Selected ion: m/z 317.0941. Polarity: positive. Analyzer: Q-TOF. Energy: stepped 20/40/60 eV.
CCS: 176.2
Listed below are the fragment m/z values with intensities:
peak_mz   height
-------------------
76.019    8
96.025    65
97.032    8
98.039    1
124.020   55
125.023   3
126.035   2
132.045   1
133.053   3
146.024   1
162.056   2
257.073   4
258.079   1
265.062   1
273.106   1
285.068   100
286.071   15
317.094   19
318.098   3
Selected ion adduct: [M+H]+
Mass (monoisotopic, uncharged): 316.0859
How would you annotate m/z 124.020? C6H3FNO+
Losses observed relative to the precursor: CH4O (methanol) to 285.068
Elemental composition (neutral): C16H13FN2O4
Hydrogen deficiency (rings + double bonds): 11
Which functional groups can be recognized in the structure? ester, amide, methoxy, benzene ring, pyridine, aryl fluoride
Compound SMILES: COC(=O)c1cccc2c1OCCN2C(=O)c1cncc(F)c1
Chemical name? methyl 4-(5-fluoropyridine-3-carbonyl)-3,4-dihydro-2H-1,4-benzoxazine-8-carboxylate
